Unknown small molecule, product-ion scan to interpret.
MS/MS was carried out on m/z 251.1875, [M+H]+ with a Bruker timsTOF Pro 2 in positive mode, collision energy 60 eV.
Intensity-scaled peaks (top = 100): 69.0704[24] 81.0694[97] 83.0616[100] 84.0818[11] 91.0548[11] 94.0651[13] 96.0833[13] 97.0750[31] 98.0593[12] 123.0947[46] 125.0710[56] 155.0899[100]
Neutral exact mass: 250.1794. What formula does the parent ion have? C13H23N4O+. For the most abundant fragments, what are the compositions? 94.0651 C6H8N+; 81.0694 C6H9+; 69.0704 C5H9+. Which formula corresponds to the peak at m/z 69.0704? C5H9+. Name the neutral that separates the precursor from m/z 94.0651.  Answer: C7H15N3O. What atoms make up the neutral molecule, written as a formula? C13H22N4O. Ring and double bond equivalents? 5. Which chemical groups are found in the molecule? amide. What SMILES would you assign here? c1(C(=O)NCC2CCCC2(C)C)nnn(C)c1C.
